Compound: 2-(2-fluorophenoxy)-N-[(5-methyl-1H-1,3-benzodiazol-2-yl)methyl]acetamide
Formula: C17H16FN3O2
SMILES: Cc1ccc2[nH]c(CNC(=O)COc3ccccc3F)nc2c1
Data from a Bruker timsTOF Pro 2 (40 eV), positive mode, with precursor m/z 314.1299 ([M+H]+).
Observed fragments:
91.055:2[C7H7+] 118.065:8[C8H8N+] 125.040:2[C7H6FO+] 133.076:4[C8H9N2+] 144.068:3[C9H8N2+] 145.076:100[C9H9N2+] 160.087:24[C9H10N3+] 172.063:16[C10H8N2O+]
